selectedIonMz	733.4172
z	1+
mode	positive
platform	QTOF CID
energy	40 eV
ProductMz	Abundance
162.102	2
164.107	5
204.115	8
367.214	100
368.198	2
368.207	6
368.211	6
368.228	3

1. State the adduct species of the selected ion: [2M+H]+
2. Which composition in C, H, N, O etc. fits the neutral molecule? C21H26N4O2
3. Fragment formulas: 367.214 C21H27N4O2+, 204.115 C11H14N3O+, 164.107 C10H14NO+
4. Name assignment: 3-{4-[3-(6-methoxy-1,2,3,4-tetrahydroquinolin-1-yl)-3-oxopropyl]-3,5-dimethyl-1H-pyrazol-1-yl}propanenitrile
5. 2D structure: COc1ccc2c(c1)CCCN2C(=O)CCc1c(C)nn(CCC#N)c1C
